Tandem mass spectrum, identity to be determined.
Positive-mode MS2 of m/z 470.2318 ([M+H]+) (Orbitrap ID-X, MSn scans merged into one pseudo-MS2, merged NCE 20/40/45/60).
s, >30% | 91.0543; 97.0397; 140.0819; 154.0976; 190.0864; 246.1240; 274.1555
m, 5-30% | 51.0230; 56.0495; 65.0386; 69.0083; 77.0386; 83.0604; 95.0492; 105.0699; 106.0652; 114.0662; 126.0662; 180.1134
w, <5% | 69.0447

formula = C25H32ClN5O2
smiles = CCc1nn(CCCN2CCN(c3cccc(Cl)c3)CC2)c(=O)n1CCOc1ccccc1
name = nefazodone
